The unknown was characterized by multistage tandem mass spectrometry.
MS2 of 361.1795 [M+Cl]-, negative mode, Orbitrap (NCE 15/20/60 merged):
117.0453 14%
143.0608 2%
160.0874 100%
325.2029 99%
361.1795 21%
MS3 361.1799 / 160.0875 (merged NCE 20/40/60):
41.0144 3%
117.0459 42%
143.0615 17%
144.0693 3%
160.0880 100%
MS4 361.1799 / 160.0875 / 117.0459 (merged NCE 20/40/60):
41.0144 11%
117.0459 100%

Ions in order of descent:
C19H26ClN4O-, minus C10H16ClNO gives C9H10N3-, minus C2H5N gives C7H5N2-
{"formula": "C19H26N4O", "smiles": "C(=O)(NC1CCC2CCCC2C1)NC(C)c1nc2ccccc2[nH]1"}
